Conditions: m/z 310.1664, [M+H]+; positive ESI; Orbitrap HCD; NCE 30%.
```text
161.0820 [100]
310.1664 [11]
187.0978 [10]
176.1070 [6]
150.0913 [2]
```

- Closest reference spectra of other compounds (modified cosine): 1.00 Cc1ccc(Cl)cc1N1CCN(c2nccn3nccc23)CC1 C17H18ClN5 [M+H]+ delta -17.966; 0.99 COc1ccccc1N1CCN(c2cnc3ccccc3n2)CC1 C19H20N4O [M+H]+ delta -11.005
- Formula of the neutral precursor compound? C17H19N5O
- Title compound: 1-(3-methoxyphenyl)-4-{pyrazolo[1,5-a]pyrazin-4-yl}piperazine
- Structure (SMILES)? c1(N2CCN(c3nccn4nccc34)CC2)cccc(OC)c1
